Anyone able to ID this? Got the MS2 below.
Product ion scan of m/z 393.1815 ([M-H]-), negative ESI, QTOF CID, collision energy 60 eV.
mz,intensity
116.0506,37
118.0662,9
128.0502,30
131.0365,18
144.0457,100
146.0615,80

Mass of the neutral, [M-H]- basis: 393.1815 + 1.0073 = 394.1888 Da
88 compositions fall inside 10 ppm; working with C23H26N2O4 (-1.2 ppm; RDBE 12).
Product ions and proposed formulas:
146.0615 C9H8NO-, loss of C14H17NO3
144.0457 C9H6NO-, loss of C14H19NO3
128.0502 C9H6N-, loss of C14H19NO4
118.0662 C8H8N-, loss of C15H17NO4
116.0506 C8H6N-, loss of C15H19NO4
ID: O=C1CC(C(=O)NCc2ccc(COC3CCOCC3)cc2)c2ccccc2N1  FORMULA: C23H26N2O4
